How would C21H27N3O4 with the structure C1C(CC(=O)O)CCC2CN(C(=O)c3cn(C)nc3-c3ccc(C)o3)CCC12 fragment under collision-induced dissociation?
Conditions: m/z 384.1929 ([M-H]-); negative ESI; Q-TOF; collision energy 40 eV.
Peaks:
+++ (above 30% of base peak): 161.072, 233.166, 384.193. ++ (5-30%): 146.049, 189.065, 325.182, 340.203. + (below 5%): 93.034, 162.064, 162.069, 231.150, 284.176.
Ion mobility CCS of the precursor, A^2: 196.8
